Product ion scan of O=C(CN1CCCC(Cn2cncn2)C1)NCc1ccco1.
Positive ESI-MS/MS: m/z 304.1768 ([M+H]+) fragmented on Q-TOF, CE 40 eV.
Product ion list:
strong (>30%): 179.1300 110.0972 81.0336
medium (5-30%): 136.0881
weak (<5%): 235.1459 67.0540
